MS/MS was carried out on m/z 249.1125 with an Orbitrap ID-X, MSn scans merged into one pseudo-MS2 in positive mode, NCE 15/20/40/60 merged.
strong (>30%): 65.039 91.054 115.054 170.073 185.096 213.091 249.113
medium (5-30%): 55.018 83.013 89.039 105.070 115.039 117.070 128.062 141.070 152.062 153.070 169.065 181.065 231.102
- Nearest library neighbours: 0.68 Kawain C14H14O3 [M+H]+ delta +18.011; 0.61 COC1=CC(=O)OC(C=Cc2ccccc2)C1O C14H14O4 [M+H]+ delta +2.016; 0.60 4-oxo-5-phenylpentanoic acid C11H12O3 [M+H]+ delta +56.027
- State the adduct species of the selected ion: [M+H]+
- Formula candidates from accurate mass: C7H16N6O2S (-1.3 ppm), C14H16O4 (+1.5 ppm), C12H18F2OS (+2.3 ppm); 7 CHNOPSFCl formulas within 5 ppm
- What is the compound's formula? C14H16O4
- Annotated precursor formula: C14H17O4+
- Label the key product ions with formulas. 213.091 C14H13O2+, 185.096 C13H13O+, 115.054 C9H7+, 91.054 C7H7+, 65.039 C5H5+
- Which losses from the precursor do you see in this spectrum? H4O2 (two waters) to 213.091
- Class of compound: Kavalactones
- Predicted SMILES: COC1=CC(=O)OC(CCc2ccccc2)C1O
- Name: (+)-Dihydrokawain-5-ol
- Detected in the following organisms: Piper methysticum, Piper majusculum, Piper peltatum and 3 more
